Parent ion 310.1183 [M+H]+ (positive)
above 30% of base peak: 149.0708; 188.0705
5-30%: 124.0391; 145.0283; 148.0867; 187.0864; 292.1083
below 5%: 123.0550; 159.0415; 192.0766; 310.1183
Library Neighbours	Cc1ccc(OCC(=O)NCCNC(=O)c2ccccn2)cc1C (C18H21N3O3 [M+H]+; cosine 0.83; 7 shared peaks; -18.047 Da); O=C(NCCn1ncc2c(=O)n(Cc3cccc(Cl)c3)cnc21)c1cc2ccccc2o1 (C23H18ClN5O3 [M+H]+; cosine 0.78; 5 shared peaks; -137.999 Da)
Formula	C17H15N3O3
Fragments	292.1083 C17H14N3O2+, 192.0766 C9H10N3O2+, 188.0705 C11H10NO2+, 187.0864 C11H11N2O+, 149.0708 C8H9N2O+, 148.0867 C8H10N3+, 145.0283 C9H5O2+, 123.0550 C6H7N2O+
Smiles	O=C(NCCNC(=O)c1cc2ccccc2o1)c1ccccn1
Instrument	Orbitrap ID-X
Collision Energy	NCE 30
